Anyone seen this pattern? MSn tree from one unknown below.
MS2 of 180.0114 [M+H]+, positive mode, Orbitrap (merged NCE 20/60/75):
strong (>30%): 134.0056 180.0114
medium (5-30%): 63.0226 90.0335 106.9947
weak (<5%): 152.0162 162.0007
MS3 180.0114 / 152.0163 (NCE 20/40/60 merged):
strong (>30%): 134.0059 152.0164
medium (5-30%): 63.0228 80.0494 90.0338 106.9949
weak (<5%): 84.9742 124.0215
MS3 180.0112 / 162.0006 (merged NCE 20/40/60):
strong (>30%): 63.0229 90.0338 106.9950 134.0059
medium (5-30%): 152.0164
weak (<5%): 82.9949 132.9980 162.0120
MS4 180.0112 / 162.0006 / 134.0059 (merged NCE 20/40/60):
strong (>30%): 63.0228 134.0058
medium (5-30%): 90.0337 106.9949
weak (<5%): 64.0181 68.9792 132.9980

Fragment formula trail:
C8H6NO2S+, minus CO gives C7H6NOS+
C8H6NO2S+, minus H2O gives C8H4NOS+, minus CO gives C7H4NS+
{"formula": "C8H5NO2S", "name": "thieno[3,2-b]pyridine-3-carboxylic acid", "smiles": "O=C(O)c1csc2cccnc12"}
